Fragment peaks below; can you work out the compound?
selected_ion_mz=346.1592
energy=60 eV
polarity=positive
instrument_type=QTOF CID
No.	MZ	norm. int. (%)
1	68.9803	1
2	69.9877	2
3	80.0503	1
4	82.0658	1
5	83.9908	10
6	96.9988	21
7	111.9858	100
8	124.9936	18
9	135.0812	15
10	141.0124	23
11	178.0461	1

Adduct [M+H]+ -> M = 346.1592 - 1.0073 = 345.1519 Da
Taking C18H23N3O2S from the 58 candidates at 10 ppm (+2.4 ppm error, RDBE 9).
Fragment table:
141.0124 C5H5N2OS+, loss of C13H19NO
135.0812 C9H11O+, loss of C9H13N3OS
124.9936 C5H3NOS+, loss of C13H21N2O
111.9858 C4H2NOS+, loss of C14H22N2O
96.9988 C4H3NS+, loss of C14H21N2O2
83.9908 C3H2NS+, loss of C15H22N2O2
Explained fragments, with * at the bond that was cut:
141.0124 *C(=O)c1csc(CN)n1
135.0812 *C(*)Oc1c(C)cccc1C
124.9936 *Cc1nc(C(*)=O)cs1
111.9858 *C(=O)c1csc(*)n1
The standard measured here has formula C18H23N3O2S and structure Cc1cccc(C)c1OC1CCN(C(=O)c2csc(CN)n2)CC1.
